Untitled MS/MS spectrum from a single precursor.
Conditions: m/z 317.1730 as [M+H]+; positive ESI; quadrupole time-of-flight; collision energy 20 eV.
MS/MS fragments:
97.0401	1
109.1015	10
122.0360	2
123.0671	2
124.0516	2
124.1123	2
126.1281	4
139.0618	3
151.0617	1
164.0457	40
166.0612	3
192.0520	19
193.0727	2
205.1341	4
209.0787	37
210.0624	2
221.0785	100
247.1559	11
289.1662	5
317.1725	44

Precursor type [M+H]+; M(neutral) = 317.1730 - 1.0073 = 316.1657 Da.
Note: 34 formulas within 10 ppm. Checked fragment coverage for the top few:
C15H20N6O2 +3.0 ppm, 98%
C15H28N2OS2 +4.5 ppm, 77%
C12H24ClF3N4 +4.9 ppm, 69%
Highest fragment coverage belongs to C15H20N6O2, which deviates by +3.0 ppm and has RDBE 9.
Working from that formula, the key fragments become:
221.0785 C8H9N6O2+, loss of C7H12
209.0787 C7H9N6O2+, loss of C8H12
192.0520 C7H6N5O2+, loss of C8H15N
126.1281 C8H16N+, loss of C7H5N5O2
109.1015 C8H13+, loss of C7H8N6O2
It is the C15H20N6O2 compound drawn as Cc1nc(Cn2cc(C(=O)NCCC3=CCCCC3)nn2)no1.
